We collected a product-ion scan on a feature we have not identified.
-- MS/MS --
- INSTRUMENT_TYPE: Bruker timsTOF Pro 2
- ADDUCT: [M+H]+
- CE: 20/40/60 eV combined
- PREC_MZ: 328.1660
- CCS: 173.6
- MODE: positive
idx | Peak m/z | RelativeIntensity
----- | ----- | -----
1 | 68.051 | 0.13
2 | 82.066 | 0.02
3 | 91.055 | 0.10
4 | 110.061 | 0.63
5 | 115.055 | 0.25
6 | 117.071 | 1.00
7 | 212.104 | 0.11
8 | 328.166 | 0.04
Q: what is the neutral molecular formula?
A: C18H21N3O3
Q: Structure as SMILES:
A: Cc1noc(C)c1CN(C)C(=O)C(=O)NC1CCc2ccccc21
